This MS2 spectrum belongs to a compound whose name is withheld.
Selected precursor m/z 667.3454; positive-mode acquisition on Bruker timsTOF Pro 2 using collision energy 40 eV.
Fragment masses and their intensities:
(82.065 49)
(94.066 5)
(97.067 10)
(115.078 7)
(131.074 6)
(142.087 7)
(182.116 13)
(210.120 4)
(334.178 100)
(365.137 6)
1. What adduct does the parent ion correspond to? [2M+H]+
2. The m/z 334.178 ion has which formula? C17H24N3O4+
3. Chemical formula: C17H23N3O4
4. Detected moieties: alcohol; benzene ring
5. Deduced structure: CC(Oc1ccc(CO)cc1)c1cn(CC2(O)CCCOC2)nn1
